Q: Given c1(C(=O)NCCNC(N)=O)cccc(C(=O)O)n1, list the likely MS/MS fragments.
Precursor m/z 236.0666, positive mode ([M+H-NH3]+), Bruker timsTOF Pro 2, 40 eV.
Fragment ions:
INTENSE (over 30%): 94.029 [C5H4NO+] / 122.024 [C6H4NO2+] / 104.014 [C6H2NO+] | MODERATE (5 to 30%): 162.067 [C8H8N3O+] / 147.056 [C8H7N2O+] / 190.062 [C9H8N3O2+] / 134.072 [C7H8N3+] / 78.035 [C5H4N+]
